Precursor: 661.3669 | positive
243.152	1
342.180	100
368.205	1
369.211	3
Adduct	[2M+Na]+
Formula	C17H25N3O3
Instrument	Bruker timsTOF Pro 2
Collision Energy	40 eV
Ccs	251.8
